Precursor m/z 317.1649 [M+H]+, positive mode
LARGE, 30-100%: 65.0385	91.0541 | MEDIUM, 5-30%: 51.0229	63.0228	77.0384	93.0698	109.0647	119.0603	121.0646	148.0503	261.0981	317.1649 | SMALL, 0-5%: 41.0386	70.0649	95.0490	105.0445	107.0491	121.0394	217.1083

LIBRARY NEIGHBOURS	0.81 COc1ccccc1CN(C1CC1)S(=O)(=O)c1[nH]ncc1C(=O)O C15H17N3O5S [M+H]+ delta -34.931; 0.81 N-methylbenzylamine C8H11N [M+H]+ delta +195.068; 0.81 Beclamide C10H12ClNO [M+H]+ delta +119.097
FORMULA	C18H21FN2O2
SMILES	COc1ccccc1CN1CCC(COc2ccc(F)cn2)C1
INSTRUMENT	Orbitrap ID-X, MSn scans merged into one pseudo-MS2
COLLISION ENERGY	NCE 20/30/40/60 merged
